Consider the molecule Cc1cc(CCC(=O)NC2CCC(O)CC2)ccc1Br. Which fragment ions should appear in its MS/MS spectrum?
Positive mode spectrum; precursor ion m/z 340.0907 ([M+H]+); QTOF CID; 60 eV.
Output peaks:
77.0386;154 C6H5+
78.0461;136 C6H6+
79.0541;247 C6H7+
81.0697;312 C6H9+
91.0541;122 C7H7+
103.0544;246 C8H7+
104.0621;483 C8H8+
115.0547;152 C9H7+
117.0699;580 C9H9+
118.0778;661 C9H10+
182.9808;1000 C8H8Br+
